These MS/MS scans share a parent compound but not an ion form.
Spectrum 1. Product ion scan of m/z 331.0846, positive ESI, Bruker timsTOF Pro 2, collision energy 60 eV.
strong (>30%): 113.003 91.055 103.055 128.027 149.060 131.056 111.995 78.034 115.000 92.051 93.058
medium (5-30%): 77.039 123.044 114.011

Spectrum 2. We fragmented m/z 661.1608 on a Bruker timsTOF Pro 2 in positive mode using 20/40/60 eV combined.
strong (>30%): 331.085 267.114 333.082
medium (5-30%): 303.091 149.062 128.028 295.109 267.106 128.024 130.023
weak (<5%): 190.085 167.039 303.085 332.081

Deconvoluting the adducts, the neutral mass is 330.0773 from 331.0846 as [M+H]+, 330.0768 from 661.1608 as [2M+H]+.
Which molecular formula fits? C17H15ClN2O3. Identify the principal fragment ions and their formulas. from the [2M+H]+ precursor, 331.085 C17H16ClN2O3+; 190.085 C11H12NO2+. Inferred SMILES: O=C(NC1CC1c1ccc2c(c1)OCCO2)c1ccncc1Cl.
